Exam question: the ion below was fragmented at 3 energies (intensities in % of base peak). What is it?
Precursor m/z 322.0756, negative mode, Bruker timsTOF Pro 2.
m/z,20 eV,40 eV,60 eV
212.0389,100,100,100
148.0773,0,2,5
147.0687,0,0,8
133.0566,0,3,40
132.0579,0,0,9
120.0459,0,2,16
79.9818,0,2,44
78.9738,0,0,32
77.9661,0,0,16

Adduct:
[M-H]-
Chemical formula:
C15H17NO5S
Predicted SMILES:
CC1Cc2cc(S(=O)(=O)NC3C=CC(C(=O)O)C3)ccc2O1
Name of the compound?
4-(2-methyl-2,3-dihydro-1-benzofuran-5-sulfonamido)cyclopent-2-ene-1-carboxylic acid
